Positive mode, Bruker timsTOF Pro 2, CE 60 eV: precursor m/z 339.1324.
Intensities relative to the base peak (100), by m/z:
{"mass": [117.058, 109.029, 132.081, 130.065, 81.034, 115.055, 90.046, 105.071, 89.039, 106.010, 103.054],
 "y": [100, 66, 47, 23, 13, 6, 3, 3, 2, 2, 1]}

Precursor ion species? [M+H]+
Elemental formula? C17H17F3N2O2
Detected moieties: amide; pyridine; furan; trifluoromethyl
In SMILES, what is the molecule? Cc1cc(C(=O)N(CC(F)(F)F)C2CCCc3cccnc32)co1
